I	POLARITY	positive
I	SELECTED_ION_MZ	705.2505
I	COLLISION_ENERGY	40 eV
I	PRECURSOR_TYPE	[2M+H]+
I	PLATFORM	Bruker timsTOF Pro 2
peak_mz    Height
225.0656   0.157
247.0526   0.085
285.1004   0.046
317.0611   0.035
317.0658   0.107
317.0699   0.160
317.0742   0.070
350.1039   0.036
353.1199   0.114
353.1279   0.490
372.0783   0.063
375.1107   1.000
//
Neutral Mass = 352.1205
Formula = C15H20N4O4S
Groups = methoxy, aniline nitrogen, sulfonamide, benzene ring
Smiles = COC(C)c1noc(CN2CCCc3ccc(S(N)(=O)=O)cc32)n1
